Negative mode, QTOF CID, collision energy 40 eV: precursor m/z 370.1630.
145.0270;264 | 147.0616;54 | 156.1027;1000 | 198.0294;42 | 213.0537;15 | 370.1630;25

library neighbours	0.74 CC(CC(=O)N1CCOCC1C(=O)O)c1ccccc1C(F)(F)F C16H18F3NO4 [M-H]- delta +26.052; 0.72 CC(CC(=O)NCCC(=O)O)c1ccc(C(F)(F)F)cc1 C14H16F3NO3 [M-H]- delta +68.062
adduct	[M-H]-
formula	C19H24F3NO3
fragments	198.0294 C10H5F3O-, 156.1027 C8H14NO2-, 147.0616 C10H8F-, 145.0270 C7H4F3-
smiles	CC(CC(=O)N1CCCC(CCC(=O)O)C1)c1ccccc1C(F)(F)F
name	3-(1-{3-[2-(trifluoromethyl)phenyl]butanoyl}piperidin-3-yl)propanoic acid
